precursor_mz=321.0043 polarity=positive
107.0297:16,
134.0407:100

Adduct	[M+H]+
Formula	C14H10BrFN2O
Precursor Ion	C14H11BrFN2O+
Smiles	c1(Cn2cc(Br)cc(C)c2=O)ccc(C#N)cc1F
Instrument	Bruker timsTOF Pro 2
Collision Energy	40 eV
Ccs	164.7
